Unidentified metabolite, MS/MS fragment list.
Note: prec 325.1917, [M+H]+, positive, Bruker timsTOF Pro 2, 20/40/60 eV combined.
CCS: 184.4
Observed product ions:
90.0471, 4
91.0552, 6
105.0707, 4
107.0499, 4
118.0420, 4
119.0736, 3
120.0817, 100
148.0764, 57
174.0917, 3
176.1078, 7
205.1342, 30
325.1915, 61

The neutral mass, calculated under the [M+H]+ assumption, is 325.1917 - 1.0073 = 324.1844 Da.
Mass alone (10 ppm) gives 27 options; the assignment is C20H24N2O2, error +2.0 ppm, RDBE 10.
Peak-by-peak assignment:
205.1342 C12H17N2O+, loss of C8H8O
176.1078 C11H14NO+, loss of C9H11NO
148.0764 C9H10NO+, loss of C11H15NO
120.0817 C8H10N+, loss of C12H15NO2
91.0552 C7H7+, loss of C13H18N2O2; benzyl/tropylium
Fragment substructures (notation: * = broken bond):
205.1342 *C(C)CN(*)Cc1ccc(C(=O)NC)cc1
176.1078 *N1CC(C)OCC1c1ccccc1
148.0764 *Cc1ccc(C(=O)NC)cc1
In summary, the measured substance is CNC(=O)c1ccc(CN2CC(C)OCC2c2ccccc2)cc1, of composition C20H24N2O2.
